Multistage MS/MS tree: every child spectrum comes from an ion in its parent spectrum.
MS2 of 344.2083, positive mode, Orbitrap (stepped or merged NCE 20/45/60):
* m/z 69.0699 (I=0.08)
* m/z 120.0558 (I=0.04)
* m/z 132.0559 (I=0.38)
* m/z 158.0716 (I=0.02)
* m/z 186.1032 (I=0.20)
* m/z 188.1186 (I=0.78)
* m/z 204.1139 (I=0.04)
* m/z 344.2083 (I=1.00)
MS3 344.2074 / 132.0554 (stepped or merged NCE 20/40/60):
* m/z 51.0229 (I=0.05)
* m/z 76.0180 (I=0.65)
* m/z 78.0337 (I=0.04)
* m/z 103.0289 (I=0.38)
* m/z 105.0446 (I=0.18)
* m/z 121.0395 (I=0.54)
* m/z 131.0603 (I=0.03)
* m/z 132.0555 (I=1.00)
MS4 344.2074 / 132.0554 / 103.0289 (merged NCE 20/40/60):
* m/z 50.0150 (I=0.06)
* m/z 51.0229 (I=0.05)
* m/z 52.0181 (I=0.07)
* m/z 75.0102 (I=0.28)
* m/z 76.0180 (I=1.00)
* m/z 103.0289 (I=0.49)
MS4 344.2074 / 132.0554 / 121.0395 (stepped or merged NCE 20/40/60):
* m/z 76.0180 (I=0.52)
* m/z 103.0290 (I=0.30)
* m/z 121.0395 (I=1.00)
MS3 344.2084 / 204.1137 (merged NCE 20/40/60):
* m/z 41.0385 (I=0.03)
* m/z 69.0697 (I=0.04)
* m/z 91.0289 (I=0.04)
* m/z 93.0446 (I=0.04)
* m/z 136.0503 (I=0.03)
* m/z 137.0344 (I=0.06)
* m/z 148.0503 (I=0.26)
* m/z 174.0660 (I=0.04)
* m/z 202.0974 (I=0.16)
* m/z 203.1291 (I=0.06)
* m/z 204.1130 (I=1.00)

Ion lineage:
C18H26N5O2+, minus C11H20N2O2 gives C7H6N3+, minus CH3N gives C6H3N2+
Adduct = [M+H]+
Formula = C18H25N5O2
Smiles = CCCCN(C)C(=O)c1nc(-c2ccnc(N3CCCCC3)c2)no1
Name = N-BUTYL-N-METHYL-3-[2-(PIPERIDIN-1-YL)PYRIDIN-4-YL]-1,2,4-OXADIAZOLE-5-CARBOXAMIDE
